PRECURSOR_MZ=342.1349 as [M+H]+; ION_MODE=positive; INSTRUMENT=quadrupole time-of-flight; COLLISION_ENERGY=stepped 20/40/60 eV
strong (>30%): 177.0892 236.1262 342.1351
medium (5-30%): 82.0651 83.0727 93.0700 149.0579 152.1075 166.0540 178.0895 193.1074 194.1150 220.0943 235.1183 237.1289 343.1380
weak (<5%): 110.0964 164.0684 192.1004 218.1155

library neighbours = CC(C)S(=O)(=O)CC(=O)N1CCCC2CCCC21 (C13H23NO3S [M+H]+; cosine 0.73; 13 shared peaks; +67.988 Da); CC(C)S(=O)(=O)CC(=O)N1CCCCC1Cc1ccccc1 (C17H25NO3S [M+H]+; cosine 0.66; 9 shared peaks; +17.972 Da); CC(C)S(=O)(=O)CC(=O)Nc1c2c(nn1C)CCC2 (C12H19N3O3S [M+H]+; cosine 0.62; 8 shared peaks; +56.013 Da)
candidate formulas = C14H22F3NO3S (+1.1 ppm), C9H17F2N7O5 (+5.0 ppm), C14H25F2NO2S2 (-5.4 ppm), C7H19F4N7O2S (+5.6 ppm), C10H18F3N7OS (+9.0 ppm); 55 CHNOPSFCl formulas within 10 ppm
formula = C14H22F3NO3S
smiles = FC(F)(F)CC1CC2CCC(C1)N2C(=O)CS(=O)(=O)C(C)C
name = 2-(propane-2-sulfonyl)-1-[3-(2,2,2-trifluoroethyl)-8-azabicyclo[3.2.1]octan-8-yl]ethan-1-one
